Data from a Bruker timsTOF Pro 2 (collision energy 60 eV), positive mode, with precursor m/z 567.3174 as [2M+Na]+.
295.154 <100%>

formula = C15H20N4O
fragments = 295.154 C15H20N4NaO+
rdbe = 8
